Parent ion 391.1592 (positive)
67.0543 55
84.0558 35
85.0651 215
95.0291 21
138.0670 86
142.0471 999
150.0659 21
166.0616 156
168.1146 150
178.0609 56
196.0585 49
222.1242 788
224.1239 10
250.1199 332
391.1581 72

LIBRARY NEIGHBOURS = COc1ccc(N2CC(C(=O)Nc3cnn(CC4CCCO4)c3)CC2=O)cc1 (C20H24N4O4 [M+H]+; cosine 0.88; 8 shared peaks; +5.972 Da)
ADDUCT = [M+H]+
NEUTRAL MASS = 390.1503
CANDIDATE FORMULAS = C12H27ClN4O8 (+0.5 ppm), C19H23FN4O2S (-1.7 ppm), C19H20F2N4O3 (+4.0 ppm); 121 CHNOPSFCl formulas within 10 ppm
FORMULA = C19H20F2N4O3
RDBE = 11
SMILES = O=C(Nc1cnn(CC2CCCO2)c1)C1CC(=O)N(c2ccc(F)cc2F)C1
INSTRUMENT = Bruker timsTOF Pro 2
COLLISION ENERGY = 40 eV
CCS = 197.3
